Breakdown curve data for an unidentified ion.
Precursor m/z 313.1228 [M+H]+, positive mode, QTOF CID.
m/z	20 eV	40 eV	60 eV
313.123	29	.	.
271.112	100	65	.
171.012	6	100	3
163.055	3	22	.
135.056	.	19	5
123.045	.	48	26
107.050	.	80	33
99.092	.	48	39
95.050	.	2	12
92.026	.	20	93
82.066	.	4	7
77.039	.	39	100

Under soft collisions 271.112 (C12H19N2O3S+) leads; under hard collisions 77.039 (C6H5+) leads.
1. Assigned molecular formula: C14H20N2O4S
2. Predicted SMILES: COc1ccc(S(=O)(=O)N2CCCN(C(C)=O)CC2)cc1
